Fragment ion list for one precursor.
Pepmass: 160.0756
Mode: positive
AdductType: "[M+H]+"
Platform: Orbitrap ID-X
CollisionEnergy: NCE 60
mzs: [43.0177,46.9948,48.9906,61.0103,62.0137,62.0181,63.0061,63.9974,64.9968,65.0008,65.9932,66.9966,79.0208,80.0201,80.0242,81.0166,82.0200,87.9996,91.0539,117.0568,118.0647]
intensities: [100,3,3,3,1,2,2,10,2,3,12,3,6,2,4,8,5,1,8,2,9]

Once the [M+H]+ adduct is accounted for, M = 160.0756 - 1.0073 = 159.0683 Da.
Just C10H9NO matches inside 5 ppm; mass error -0.6 ppm, RDBE 7.
Peak-by-peak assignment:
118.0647 C8H8N+, loss of C2H2O
43.0177 C2H3O+, loss of C8H7N
Explained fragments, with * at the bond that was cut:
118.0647 *c1c[nH]c2ccccc12
Biosynthetic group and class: Alkaloids; Tryptophan alkaloids
Occurs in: Strychnos cathayensis
Answer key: 3-Acetylindole (C10H9NO); SMILES CC(=O)c1c[nH]c2ccccc12
